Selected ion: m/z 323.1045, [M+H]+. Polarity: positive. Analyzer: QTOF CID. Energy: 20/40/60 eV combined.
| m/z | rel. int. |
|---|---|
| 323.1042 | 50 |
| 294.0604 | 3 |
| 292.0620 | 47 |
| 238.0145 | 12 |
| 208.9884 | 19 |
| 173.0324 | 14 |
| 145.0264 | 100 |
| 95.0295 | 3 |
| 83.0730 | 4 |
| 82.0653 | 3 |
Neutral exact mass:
322.0963
Composition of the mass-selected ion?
C13H18F3N2O2S+
Which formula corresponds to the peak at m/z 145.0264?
C7H4F3+
Which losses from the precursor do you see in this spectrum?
CH5N (methylamine) to 292.0620
Formula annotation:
C13H17F3N2O2S
Q: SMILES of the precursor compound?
CNC1CCCN(S(=O)(=O)c2cccc(C(F)(F)F)c2)C1
